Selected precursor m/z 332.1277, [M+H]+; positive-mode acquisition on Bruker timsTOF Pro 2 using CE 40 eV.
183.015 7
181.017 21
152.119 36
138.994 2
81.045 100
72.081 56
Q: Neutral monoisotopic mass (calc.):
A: 331.1200
Q: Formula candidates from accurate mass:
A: C16H18ClN5O (+1.3 ppm), C17H13N7O (+6.8 ppm), C13H18FN3O6 (+7.4 ppm); 60 CHNOPSFCl formulas within 10 ppm
Q: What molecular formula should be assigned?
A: C16H18ClN5O
Q: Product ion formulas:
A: 181.017 C8H6ClN2O+, 152.119 C8H14N3+, 81.045 C4H5N2+, 72.081 C4H10N+
Q: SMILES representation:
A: o1c(CN(Cc2c[nH]cn2)C(C)C)nnc1-c1ccccc1Cl
